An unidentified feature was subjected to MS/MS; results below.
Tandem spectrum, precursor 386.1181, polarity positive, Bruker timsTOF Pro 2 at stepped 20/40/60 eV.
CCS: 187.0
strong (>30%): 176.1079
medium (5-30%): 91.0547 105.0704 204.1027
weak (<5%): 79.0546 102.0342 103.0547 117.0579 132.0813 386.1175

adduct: [M+H]+
neutral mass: 385.1096
precursor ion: C19H20N3O4S+
fragments: 204.1027 C12H14NO2+; 176.1079 C11H14NO+; 91.0547 C7H7+
diagnostic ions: 91.0547 = benzyl/tropylium
formula: C19H19N3O4S
rdbe: 12
groups: amide, nitrile, sulfonamide, benzene ring, morpholine
smiles: c1(C(NS(=O)(=O)c2cccc(C#N)c2)C(=O)N2CCOCC2)ccccc1
